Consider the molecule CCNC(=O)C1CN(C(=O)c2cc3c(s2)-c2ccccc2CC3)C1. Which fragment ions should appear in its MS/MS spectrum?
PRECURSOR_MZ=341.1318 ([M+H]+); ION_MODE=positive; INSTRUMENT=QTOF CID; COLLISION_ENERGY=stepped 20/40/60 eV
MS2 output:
data:
- [341.132, 67]
- [213.037, 999]
- [185.042, 104]
- [184.034, 62]
- [155.082, 22]
- [152.063, 106]
- [141.070, 225]
- [115.055, 26]
